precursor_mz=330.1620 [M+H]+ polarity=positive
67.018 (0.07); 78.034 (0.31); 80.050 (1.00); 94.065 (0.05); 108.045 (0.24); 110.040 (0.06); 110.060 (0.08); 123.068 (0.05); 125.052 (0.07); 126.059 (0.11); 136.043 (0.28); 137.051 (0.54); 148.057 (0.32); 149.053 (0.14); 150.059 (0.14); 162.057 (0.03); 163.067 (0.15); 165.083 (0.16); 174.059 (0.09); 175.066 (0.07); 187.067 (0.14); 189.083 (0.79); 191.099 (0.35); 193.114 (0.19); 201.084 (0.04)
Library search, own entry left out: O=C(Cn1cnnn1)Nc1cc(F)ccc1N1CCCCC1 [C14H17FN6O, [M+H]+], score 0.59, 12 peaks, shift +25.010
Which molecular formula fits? C18H20FN3O2
SMILES: Cn1ccc(C(=O)Nc2cc(F)ccc2N2CCCCC2)cc1=O
Which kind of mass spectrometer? Bruker timsTOF Pro 2
CE: 60 eV
Collision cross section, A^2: 179.0
